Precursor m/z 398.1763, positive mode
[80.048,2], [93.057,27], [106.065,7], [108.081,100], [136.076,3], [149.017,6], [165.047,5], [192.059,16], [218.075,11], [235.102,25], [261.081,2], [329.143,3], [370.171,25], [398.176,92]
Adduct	[M+H]+
Candidate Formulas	C19H23N7OS (+1.4 ppm), C12H25F5N5O2P (+6.1 ppm), C13H27F4N3O4S (+8.0 ppm); 98 CHNOPSFCl formulas within 10 ppm
Formula	C19H23N7OS
Smiles	Cc1cc2c(N3CCN(C(=O)C4CCc5nnn(C)c5C4)CC3)ncnc2s1
Instrument	Bruker timsTOF Pro 2
Collision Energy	20/40/60 eV combined
Ccs	259.1
